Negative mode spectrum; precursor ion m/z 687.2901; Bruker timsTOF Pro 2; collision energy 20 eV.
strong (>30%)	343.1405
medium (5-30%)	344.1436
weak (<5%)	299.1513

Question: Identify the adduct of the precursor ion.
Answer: [2M-H]-
Question: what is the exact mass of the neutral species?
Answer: 344.1485
Question: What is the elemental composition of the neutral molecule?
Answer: C17H20N4O4
Question: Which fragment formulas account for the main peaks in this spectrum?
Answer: 299.1513 C16H19N4O2-
Question: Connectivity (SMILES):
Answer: CC(C)c1nc(C2(NC(=O)c3cccc(C(=O)O)n3)CCCC2)no1
